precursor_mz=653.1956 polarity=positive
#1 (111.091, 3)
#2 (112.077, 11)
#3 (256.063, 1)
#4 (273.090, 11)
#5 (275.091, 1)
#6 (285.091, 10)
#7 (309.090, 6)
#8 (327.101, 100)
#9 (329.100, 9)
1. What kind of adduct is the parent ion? [2M+H]+
2. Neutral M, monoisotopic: 326.0936
3. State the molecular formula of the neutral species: C14H18N2O5S
4. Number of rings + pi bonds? 7
5. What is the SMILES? O=C(O)Cc1ccc(S(=O)(=O)N2CCC(=O)N(C)CC2)cc1
6. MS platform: Bruker timsTOF Pro 2
7. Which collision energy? 20/40/60 eV combined
8. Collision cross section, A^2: 236.9
